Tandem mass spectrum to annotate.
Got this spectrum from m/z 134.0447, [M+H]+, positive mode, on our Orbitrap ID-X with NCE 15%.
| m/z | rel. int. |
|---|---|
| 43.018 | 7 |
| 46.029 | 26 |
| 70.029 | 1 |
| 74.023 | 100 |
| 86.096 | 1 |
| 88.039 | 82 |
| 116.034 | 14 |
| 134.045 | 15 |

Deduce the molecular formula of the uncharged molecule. C4H7NO4. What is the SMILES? NC(CC(=O)O)C(=O)O. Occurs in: Caenorhabditis elegans, Homo sapiens, Escherichia coli, Chondria armata and others.
